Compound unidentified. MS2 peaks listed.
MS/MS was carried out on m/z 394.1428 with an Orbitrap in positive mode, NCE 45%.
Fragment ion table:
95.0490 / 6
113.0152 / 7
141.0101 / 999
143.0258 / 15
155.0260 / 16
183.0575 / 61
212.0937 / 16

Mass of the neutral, [M+H]+ basis: 394.1428 - 1.0073 = 393.1355 Da
Of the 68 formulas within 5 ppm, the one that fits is C21H20ClN5O (-0.3 ppm, RDBE 14).
Working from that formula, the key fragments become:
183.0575 C10H12ClO+, loss of C11H9N5
141.0101 C7H6ClO+, loss of C14H15N5
Here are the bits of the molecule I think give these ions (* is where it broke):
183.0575 *Cc1ccc(Cl)cc1OC(C)C
141.0101 *Cc1ccc(Cl)cc1O*
It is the C21H20ClN5O compound drawn as CC(C)Oc1cc(Cl)ccc1CNc1cc(-c2ccccc2)nc2ncnn12.
